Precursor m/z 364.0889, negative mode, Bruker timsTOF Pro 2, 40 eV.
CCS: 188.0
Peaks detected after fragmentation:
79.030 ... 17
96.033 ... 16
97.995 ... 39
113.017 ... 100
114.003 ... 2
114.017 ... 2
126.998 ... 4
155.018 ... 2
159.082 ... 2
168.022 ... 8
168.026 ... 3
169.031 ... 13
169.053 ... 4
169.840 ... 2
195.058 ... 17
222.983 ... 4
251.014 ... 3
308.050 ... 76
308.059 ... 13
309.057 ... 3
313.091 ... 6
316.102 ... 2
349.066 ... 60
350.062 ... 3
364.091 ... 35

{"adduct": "[M-H]-", "formula": "C17H20ClN3O2S", "smiles": "CNc1nc(C(=O)NCC2(c3cccc(Cl)c3)CCOCC2)cs1", "name": "N-{[4-(3-chlorophenyl)oxan-4-yl]methyl}-2-(methylamino)-1,3-thiazole-4-carboxamide"}
